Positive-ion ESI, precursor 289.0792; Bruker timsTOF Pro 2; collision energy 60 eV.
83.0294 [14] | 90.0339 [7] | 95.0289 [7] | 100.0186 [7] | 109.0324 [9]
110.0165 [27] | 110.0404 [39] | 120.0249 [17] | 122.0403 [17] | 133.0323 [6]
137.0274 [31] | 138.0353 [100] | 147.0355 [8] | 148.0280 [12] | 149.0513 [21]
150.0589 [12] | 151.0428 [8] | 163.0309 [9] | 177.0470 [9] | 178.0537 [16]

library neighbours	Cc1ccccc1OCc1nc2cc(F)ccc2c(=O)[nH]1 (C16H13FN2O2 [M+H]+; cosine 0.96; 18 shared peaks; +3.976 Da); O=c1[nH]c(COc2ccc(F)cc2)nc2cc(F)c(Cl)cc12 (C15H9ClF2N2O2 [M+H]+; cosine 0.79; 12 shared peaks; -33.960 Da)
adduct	[M+H]+
candidate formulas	C15H10F2N2O2 (+3.1 ppm), C8H21N2O3PS2 (-4.2 ppm), C10H13FN4O3S (+9.3 ppm), C7H18Cl2N6S (+9.9 ppm); 49 CHNOPSFCl formulas within 10 ppm
formula	C15H10F2N2O2
fragments	178.0537 C9H7FN2O+; 150.0589 C8H7FN2+; 149.0513 C8H6FN2+; 110.0165 C6H3FO+; 83.0294 C5H4F+
smiles	O=c1[nH]c(COc2ccc(F)cc2)nc2cc(F)ccc12
name	7-fluoro-2-[(4-fluorophenoxy)methyl]-3,4-dihydroquinazolin-4-one
